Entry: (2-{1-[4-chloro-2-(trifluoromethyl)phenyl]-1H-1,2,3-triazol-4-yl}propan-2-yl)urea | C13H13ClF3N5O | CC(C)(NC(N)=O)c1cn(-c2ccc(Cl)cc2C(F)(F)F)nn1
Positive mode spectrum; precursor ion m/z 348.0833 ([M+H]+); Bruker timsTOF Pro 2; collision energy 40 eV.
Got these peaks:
above 30% of base peak:
205.0705; 205.9987
5-30%:
178.9877; 185.0642; 185.9924; 220.0333; 225.0767; 240.0392
CCS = 172.9
